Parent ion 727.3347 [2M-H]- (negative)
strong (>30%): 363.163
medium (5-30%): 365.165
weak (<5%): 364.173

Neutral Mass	364.1699
Formula	C21H21FN4O
Fragments	363.163 C21H20FN4O-
Instrument	Bruker timsTOF Pro 2
Collision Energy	40 eV
Ccs	269.4
